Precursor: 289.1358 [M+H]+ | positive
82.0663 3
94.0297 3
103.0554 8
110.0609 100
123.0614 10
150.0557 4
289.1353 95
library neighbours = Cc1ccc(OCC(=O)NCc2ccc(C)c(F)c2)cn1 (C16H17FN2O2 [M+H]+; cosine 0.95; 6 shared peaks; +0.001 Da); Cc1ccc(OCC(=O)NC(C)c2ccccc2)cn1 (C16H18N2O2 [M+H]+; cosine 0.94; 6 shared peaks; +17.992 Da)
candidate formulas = C11H20F4N2S (+0.7 ppm), C16H17FN2O2 (+3.9 ppm), C13H18F6 (-9.5 ppm); 27 CHNOPSFCl formulas within 10 ppm
formula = C16H17FN2O2
fragments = 150.0557 C8H8NO2+, 123.0614 C8H8F+, 82.0663 C5H8N+
groups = amide, benzene ring, pyridine, aryl fluoride
smiles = c1cc(C(C)NC(=O)COc2ccc(C)nc2)ccc1F
instrument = Bruker timsTOF Pro 2
collision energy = 20/40/60 eV combined
ccs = 164.1
